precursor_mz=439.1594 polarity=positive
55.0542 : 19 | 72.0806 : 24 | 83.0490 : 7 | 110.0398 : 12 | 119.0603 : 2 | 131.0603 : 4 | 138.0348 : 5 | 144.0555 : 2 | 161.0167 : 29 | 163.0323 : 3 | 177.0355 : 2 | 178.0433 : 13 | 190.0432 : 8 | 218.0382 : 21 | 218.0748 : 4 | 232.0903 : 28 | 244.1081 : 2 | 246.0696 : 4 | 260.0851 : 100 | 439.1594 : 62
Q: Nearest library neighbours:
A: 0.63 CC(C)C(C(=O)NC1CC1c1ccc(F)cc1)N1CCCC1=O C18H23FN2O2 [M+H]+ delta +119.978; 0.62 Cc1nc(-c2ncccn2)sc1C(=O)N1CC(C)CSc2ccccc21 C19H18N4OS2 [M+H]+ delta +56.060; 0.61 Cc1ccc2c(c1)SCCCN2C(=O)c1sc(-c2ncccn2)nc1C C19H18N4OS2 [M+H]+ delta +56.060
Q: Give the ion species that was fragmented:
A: [M+H]+
Q: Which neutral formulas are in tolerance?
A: C23H23FN4O2S (-1.0 ppm), C17H26Cl2F2N6O (+1.8 ppm), C16H29F3O8S (-3.2 ppm), C17H29Cl2FN6S (-3.3 ppm), C15H32Cl2N2O8 (-3.3 ppm); 121 CHNOPSFCl formulas within 5 ppm
Q: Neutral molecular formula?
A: C23H23FN4O2S
Q: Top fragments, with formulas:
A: 260.0851 C13H14N3OS+; 232.0903 C12H14N3S+; 218.0382 C10H8N3OS+; 190.0432 C9H8N3S+; 110.0398 C6H5FN+; 83.0490 C5H7O+; 72.0806 C4H10N+; 55.0542 C4H7+
Q: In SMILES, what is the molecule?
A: CCC(SC1=Nc2ccccc2C2=NC(C(C)C)C(=O)N12)C(=O)Nc1ccc(F)cc1
Q: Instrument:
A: Orbitrap ID-X, MSn scans merged into one pseudo-MS2
Q: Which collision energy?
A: stepped or merged NCE 20/30/40/60
